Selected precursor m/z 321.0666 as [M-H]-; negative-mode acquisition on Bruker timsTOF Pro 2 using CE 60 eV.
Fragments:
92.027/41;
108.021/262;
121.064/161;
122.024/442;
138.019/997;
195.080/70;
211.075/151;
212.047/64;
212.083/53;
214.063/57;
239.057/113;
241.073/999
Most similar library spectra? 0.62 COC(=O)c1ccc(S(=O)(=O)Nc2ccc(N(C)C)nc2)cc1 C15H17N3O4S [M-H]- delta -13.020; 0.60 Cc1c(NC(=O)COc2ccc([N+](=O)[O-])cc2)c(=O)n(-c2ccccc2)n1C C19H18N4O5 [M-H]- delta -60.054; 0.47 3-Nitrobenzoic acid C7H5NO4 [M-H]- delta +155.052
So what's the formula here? C13H14N4O4S
Which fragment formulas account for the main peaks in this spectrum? 122.024 C6H4NO2-
SMILES: CN(C)c1ccc(NS(=O)(=O)c2ccc([N+](=O)[O-])cc2)cn1
What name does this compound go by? N-[6-(dimethylamino)pyridin-3-yl]-4-nitrobenzene-1-sulfonamide
